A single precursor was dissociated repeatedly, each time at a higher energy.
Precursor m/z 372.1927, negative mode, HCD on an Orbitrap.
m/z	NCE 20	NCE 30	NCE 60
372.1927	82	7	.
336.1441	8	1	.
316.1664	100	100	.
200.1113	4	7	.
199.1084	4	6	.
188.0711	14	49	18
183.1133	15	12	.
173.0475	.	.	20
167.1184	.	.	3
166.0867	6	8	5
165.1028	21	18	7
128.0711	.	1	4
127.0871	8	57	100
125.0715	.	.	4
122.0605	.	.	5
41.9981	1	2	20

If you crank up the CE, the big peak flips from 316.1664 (C17H22N3O3-) to 127.0871 (C6H11N2O-).
ADDUCT	[M-H]-
FORMULA	C20H27N3O4
SMILES	CCC(=O)N1CCCCC1C(=O)NC1CC(=O)N(c2cccc(OC)c2)C1
